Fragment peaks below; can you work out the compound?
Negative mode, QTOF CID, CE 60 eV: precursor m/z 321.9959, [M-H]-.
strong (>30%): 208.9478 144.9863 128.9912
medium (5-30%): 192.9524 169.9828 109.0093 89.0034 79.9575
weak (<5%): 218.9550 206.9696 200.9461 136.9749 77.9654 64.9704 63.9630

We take [M-H]-, so the intact neutral weighs 321.9959 + 1.0073 = 323.0032 Da.
Taking C11H11ClFNO5S from the 82 candidates at 10 ppm (+0.4 ppm error, RDBE 6).
Given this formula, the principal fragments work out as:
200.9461 C7HClFNOS-, loss of C4H9O4
169.9828 C7H5ClNS-, loss of C4H5FO5
128.9912 C6H3ClF-, loss of C5H7NO5S
79.9575 O3S-, loss of C11H10ClFNO2
Which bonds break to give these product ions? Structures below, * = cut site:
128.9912 *c1ccc(F)c(Cl)c1
The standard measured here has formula C11H11ClFNO5S and structure O=C(O)C1COCCN1S(=O)(=O)c1ccc(F)c(Cl)c1.
Because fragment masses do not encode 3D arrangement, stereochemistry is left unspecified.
